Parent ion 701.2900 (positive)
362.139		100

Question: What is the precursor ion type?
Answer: [2M+Na]+
Question: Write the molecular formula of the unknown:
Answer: C18H18FN5O
Question: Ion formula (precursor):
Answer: C36H36F2N10NaO2+
Question: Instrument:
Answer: Bruker timsTOF Pro 2
Question: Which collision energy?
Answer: 20 eV
Question: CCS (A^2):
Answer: 256.9
